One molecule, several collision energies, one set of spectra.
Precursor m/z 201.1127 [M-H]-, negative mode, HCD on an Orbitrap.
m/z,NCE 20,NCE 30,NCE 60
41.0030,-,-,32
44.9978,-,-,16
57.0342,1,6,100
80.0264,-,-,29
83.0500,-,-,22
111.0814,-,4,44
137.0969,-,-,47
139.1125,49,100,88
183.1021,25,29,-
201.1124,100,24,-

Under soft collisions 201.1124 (C10H17O4-) leads; under hard collisions 57.0342 (C3H5O-) leads.
{"fragments": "183.1021 C10H15O3-, 139.1125 C9H15O-, 137.0969 C9H13O-, 111.0814 C7H11O-, 83.0500 C5H7O-, 57.0342 C3H5O-, 44.9978 CHO2-, 41.0030 C2HO-", "formula": "C10H18O4", "smiles": "O=C(O)CCCCCCCCC(=O)O", "name": "sebacic acid"}
